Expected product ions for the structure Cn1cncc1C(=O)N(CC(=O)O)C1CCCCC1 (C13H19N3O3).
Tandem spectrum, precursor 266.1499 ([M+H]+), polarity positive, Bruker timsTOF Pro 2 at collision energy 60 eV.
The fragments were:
30-100%: [138.0670 / 82.0533 / 81.0453 / 83.0611 / 109.0402]
5-30%: [95.0611 / 110.0720 / 111.0565 / 108.0565 / 95.0246]
0-5%: [96.0692]
